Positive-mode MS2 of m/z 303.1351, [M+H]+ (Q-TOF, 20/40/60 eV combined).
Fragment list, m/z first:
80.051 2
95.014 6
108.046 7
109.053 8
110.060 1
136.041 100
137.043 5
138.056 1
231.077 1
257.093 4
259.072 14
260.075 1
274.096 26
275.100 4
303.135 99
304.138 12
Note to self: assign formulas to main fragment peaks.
274.096 C14H14N2O4+; 259.072 C13H11N2O4+; 136.041 C7H6NO2+; 109.053 C6H7NO+; 108.046 C6H6NO+
Q: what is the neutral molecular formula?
C16H18N2O4
What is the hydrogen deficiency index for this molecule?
9
What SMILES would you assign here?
CCOc1ccc(OC)cc1NC(=O)c1ccc(=O)n(C)c1
